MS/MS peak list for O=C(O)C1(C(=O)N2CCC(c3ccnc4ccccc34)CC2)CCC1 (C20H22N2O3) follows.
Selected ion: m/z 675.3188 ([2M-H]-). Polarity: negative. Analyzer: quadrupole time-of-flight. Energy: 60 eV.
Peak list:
293.1657 : 100; 124.0762 : 38; 182.0977 : 18; 211.1241 : 18; 167.0740 : 8; 98.0616 : 7; 153.0577 : 3
Collision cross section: 254.8
